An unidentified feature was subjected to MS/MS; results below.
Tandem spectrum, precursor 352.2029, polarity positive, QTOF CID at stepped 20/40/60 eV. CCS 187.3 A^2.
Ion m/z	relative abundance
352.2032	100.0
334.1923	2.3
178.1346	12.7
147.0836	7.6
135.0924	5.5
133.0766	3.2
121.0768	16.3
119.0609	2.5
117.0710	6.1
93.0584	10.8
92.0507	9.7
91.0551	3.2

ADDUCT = [M+H]+
FORMULA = C21H25N3O2
GROUPS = amide, tertiary amine, benzene ring, pyridine, piperazine
SMILES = O=C(COc1ccc2c(c1)CCC2)N1CCN(Cc2ccccn2)CC1
